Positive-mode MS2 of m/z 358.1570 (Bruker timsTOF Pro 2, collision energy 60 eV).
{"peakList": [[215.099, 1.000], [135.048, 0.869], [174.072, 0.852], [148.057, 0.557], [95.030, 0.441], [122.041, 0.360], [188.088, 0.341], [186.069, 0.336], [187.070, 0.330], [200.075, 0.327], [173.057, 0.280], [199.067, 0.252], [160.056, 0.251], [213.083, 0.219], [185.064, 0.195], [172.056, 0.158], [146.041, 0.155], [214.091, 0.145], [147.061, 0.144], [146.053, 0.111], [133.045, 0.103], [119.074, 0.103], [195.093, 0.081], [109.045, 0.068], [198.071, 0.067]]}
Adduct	[M+H]+
Formula	C19H20FN3O3
Fragments	215.099 C13H12FN2+, 213.083 C13H10FN2+, 200.075 C12H9FN2+, 199.067 C12H8FN2+, 95.030 C6H4F+
Diagnostic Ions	109.045 = fluorobenzyl
Name	[1-(4-fluorophenyl)-1H,4H,5H,6H-cyclopenta[c]pyrazol-3-yl]methyl 6-oxopiperidine-3-carboxylate
Smiles	O=C1CCC(C(=O)OCc2nn(-c3ccc(F)cc3)c3c2CCC3)CN1
